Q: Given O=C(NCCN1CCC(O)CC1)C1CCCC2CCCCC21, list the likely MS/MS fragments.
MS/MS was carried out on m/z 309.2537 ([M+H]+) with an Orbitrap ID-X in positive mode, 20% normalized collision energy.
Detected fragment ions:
Peak m/z,rel_int [%],annotation
143.117,2,C7H15N2O+
167.118,3,C9H15N2O+
208.169,17,C13H22NO+
309.254,100,C18H33N2O2+
